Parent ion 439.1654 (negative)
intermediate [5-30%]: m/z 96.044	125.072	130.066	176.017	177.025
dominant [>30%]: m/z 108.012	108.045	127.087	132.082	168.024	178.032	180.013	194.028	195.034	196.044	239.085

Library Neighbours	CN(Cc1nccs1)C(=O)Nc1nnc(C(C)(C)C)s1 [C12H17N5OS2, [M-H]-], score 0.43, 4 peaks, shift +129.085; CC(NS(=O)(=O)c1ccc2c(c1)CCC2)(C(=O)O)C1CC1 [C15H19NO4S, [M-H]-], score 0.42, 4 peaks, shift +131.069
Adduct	[M+HCOO]-
Candidate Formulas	C18H26N4O4S (-0.7 ppm), C15H24F2N4O6 (+2.0 ppm), C13H29F2N2O7P (-2.1 ppm), C19H27FN4S2 (+2.7 ppm); 110 CHNOPSFCl formulas within 10 ppm
Formula	C18H26N4O4S
Fragments	196.044 C9H10NO2S-; 194.028 C9H8NO2S-; 180.013 C8H6NO2S-; 178.032 C9H8NOS-; 132.082 C9H10N-; 127.087 C6H11N2O-; 108.045 C6H6NO-; 108.012 C2H6NO2S-
Name	5-(dimethylsulfamoyl)-N-[(2-methyl-5-oxopyrrolidin-2-yl)methyl]-1,2,3,4-tetrahydroisoquinoline-2-carboxamide
Smiles	CN(C)S(=O)(=O)c1cccc2c1CCN(C(=O)NCC1(C)CCC(=O)N1)C2
Instrument	Bruker timsTOF Pro 2
Collision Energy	60 eV
Ccs	195.4
